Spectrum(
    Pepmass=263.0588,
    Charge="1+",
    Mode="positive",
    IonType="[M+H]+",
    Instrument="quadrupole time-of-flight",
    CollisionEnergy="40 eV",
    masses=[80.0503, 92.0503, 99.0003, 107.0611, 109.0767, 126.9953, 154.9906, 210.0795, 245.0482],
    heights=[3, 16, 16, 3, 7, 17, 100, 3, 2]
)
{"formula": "C13H11ClN2O2", "rdbe": "9", "smiles": "O=C(NCc1cccnc1)c1ccc(O)c(Cl)c1"}
